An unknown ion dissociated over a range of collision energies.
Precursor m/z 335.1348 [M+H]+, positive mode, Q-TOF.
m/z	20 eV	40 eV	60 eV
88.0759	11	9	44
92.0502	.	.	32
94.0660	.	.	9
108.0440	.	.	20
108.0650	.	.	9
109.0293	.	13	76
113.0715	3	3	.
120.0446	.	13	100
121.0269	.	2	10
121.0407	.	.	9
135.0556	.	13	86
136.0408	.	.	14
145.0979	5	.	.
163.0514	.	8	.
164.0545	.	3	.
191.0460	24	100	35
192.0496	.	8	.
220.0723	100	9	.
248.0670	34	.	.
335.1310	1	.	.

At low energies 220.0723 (C10H10N3O3+) dominates the spectrum; 120.0446 (C7H6NO+) does so at high energies.
Annotate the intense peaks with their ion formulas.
248.0670 C11H10N3O4+, 220.0723 C10H10N3O3+, 191.0460 C9H7N2O3+, 136.0408 C7H6NO2+, 135.0556 C7H7N2O+, 120.0446 C7H6NO+, 109.0293 C6H5O2+, 108.0440 C6H6NO+
Identify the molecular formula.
C15H18N4O5
Identify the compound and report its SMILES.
O=C1CN(C(=O)Nc2cc(-c3ccoc3C)on2)CN1CCOC
